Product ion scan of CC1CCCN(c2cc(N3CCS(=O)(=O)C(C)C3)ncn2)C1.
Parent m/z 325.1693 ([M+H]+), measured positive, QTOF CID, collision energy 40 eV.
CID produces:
-----
325.170 -> I=100;
261.208 -> I=32;
259.192 -> I=9;
219.161 -> I=6;
217.145 -> I=7;
206.161 -> I=6;
205.147 -> I=7;
191.131 -> I=8
-----
CCS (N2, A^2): 181.2
